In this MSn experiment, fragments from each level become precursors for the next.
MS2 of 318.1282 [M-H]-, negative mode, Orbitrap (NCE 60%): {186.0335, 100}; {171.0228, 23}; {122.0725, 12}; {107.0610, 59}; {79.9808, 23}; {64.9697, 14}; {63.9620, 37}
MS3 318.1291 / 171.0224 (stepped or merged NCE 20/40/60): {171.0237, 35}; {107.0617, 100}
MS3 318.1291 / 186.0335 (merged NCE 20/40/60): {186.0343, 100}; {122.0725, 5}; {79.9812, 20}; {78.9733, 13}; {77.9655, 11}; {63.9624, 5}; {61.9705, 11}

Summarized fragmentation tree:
C16H20N3O2S-, minus C10H13N gives C6H7N2O2S-
C16H20N3O2S-, minus C10H12 gives C6H8N3O2S-
Neutral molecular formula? C16H21N3O2S. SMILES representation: c1(CCC(C)NS(=O)(=O)c2cnc(N)c(C)c2)ccccc1.
